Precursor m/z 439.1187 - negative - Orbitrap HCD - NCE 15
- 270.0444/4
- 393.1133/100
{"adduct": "[M+HCOO]-", "candidate_formulas": "C17H20FN4O4P (-0.3 ppm), C18H20ClFN4O3 (-0.8 ppm), C14H21F2N4O5P (-3.2 ppm), C27H19FS (+3.4 ppm), C18H23Cl2F3N2 (+3.7 ppm); 90 CHNOPSFCl formulas within 5 ppm", "formula": "C18H20ClFN4O3", "fragments": "393.1133 C18H19ClFN4O3-", "neutral_losses": "CH2O2 (formic acid from the adduct) to 393.1133", "smiles": "O=C(NC1CC(=O)N(C2CC2)C1)NC1CCN(c2ccc(F)c(Cl)c2)C1=O"}
